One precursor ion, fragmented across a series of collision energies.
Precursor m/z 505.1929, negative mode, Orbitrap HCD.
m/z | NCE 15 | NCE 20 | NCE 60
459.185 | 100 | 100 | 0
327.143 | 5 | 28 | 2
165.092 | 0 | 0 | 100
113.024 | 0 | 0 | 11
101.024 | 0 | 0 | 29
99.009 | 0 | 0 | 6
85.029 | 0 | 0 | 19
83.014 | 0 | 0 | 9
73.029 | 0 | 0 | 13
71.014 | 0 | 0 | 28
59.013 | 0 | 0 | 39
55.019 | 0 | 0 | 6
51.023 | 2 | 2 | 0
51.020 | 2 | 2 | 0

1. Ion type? [M+HCOO]-
2. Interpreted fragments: 165.092 C10H13O2-; 113.024 C5H5O3-; 101.024 C4H5O3-; 85.029 C4H5O2-; 73.029 C3H5O2-; 71.014 C3H3O2-; 59.013 C2H3O2-
3. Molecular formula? C21H32O11
4. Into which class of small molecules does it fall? Lipids and lipid-like molecules > Fatty Acyls > Fatty acyl glycosides
5. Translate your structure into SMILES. c1(CCC(C)OC2OC(COC3OC(CO)C(O)C3O)C(O)C(O)C2O)ccc(O)cc1
6. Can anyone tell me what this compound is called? 6''-Arabinosylrhododendrin
7. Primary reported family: Betulaceae
